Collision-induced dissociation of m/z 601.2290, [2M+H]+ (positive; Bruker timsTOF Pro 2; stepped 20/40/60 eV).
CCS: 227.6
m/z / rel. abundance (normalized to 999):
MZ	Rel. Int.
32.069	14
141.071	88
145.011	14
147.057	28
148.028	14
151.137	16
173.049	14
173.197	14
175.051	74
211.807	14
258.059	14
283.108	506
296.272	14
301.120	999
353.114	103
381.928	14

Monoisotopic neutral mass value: 300.1110
Deduce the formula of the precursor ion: C32H33N4O8+
Fragment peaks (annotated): 301.120 C16H17N2O4+; 283.108 C16H15N2O3+; 175.051 C9H7N2O2+
Annotation, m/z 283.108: C16H15N2O3+
Molecular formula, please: C16H16N2O4
Compute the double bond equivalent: 10
Substructure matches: carboxylic acid; amide; benzene ring
Putative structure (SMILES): Cc1nc2cc(NC(=O)C3CC=CCC3C(=O)O)ccc2o1
Library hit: 6-[(2-methyl-1,3-benzoxazol-5-yl)carbamoyl]cyclohex-3-ene-1-carboxylic acid
